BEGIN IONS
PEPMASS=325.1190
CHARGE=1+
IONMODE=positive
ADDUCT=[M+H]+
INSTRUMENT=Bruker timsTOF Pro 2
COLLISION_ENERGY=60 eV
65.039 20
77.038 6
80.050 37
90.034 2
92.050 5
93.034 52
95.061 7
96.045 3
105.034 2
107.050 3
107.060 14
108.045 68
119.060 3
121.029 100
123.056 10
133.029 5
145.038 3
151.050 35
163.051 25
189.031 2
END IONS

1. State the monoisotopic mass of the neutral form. 324.1110
2. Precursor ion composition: C18H17N2O4+
3. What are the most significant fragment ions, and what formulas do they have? 151.050 C7H7N2O2+, 121.029 C7H5O2+, 108.045 C6H6NO+, 93.034 C6H5O+, 65.039 C5H5+
4. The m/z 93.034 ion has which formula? C6H5O+
5. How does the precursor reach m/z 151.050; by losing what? C11H10O2
6. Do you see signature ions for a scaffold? 105.034 = benzoyl; 77.038 = phenyl
7. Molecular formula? C18H16N2O4
8. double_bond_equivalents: 12
9. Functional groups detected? amide; benzene ring
10. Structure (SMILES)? O=C(Nc1ccc2oc(=O)[nH]c2c1)c1ccccc1OCC1CC1
